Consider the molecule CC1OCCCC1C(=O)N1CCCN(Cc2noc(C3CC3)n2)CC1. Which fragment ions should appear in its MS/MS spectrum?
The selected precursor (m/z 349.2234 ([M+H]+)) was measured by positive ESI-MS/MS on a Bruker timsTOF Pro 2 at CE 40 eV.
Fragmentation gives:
99.081 29
113.071 17
113.108 100
125.060 15
141.103 6
184.134 9
196.134 21
223.156 6
